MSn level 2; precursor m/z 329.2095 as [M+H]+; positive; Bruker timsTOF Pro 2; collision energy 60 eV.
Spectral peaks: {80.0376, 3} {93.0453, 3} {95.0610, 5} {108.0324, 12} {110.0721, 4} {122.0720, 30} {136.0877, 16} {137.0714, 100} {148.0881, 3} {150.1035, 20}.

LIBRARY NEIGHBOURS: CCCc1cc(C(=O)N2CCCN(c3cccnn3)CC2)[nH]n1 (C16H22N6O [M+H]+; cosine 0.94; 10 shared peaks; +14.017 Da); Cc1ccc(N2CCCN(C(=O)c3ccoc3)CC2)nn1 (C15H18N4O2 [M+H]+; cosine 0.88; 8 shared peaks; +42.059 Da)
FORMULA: C17H24N6O
FRAGMENTS: 150.1035 C8H12N3+; 137.0714 C7H9N2O+; 136.0877 C7H10N3+; 122.0720 C6H8N3+; 95.0610 C5H7N2+
SMILES: CCCc1cc(C(=O)N2CCCN(c3ccc(C)nn3)CC2)[nH]n1
